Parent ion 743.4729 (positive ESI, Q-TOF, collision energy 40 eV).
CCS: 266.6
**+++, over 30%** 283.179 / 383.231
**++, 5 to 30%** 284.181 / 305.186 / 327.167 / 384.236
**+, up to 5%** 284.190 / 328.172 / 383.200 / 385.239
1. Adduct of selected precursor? [2M+Na]+
2. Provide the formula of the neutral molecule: C21H32N2O3
3. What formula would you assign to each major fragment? 383.231 C21H32N2NaO3+, 327.167 C17H24N2NaO3+, 283.179 C16H24N2NaO+
4. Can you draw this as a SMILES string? Cc1cccc(CC(=O)N2CC(C)C(C)(CNC(=O)OC(C)(C)C)C2)c1
